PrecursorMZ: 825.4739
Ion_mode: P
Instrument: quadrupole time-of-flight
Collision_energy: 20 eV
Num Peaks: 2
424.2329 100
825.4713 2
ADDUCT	[2M+Na]+
FORMULA	C21H31N5O3
RDBE	9
